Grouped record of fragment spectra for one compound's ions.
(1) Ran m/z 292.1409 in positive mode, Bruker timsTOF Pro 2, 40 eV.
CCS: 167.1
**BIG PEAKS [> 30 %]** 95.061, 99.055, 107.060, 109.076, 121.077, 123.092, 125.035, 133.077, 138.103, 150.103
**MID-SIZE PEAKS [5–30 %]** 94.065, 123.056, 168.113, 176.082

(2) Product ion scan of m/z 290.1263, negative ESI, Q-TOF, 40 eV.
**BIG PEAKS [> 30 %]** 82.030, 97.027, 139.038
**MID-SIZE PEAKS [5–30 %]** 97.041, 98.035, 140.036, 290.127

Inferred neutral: 291.1336 from 292.1409 as [M+H]+, 291.1336 from 290.1263 as [M-H]-
Question: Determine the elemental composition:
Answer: C13H17N5O3
Question: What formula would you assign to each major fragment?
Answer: from the [M-H]- precursor, 98.035 C3H4N3O-, 97.041 C4H5N2O-, 82.030 C4H4NO-
Question: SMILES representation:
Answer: Cc1cc(NC(=O)NC2CCOC2c2cnn(C)c2)no1
